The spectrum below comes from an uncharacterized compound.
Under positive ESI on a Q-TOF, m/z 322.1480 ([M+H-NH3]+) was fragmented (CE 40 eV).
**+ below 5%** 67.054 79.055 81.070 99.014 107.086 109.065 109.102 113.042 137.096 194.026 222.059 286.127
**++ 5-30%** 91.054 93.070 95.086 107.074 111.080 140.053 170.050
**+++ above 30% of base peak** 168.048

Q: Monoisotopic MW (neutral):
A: 338.1664
Q: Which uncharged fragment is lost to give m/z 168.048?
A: C9H14O2
Q: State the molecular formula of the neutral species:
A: C17H26N2O3S
Q: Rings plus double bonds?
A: 6
Q: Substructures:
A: amide; thiophene
Q: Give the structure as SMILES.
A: CCc1sc(NC(=O)CCCC2CCOCC2)c(C(N)=O)c1C
Q: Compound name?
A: 5-ethyl-4-methyl-2-[4-(oxan-4-yl)butanamido]thiophene-3-carboxamide
